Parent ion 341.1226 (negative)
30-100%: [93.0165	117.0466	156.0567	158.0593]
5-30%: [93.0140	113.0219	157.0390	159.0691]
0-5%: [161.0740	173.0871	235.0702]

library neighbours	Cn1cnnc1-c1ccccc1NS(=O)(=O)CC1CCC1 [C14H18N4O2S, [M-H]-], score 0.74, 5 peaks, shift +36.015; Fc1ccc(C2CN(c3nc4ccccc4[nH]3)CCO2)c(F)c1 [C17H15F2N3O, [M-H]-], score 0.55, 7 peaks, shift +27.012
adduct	[M-H]-
candidate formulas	C13H14N10O2 (-0.7 ppm), C18H16F2N4O (+1.9 ppm), C14H27ClO5S (+9.1 ppm); 70 CHNOPSFCl formulas within 10 ppm
formula	C18H16F2N4O
fragments	156.0567 C9H6N3-; 113.0219 C6H3F2-; 93.0140 C6H2F-
rdbe	12
smiles	Cn1cnnc1-c1ccccc1NC(=O)CCc1cc(F)ccc1F
instrument	Bruker timsTOF Pro 2
collision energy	60 eV
ccs	178.6
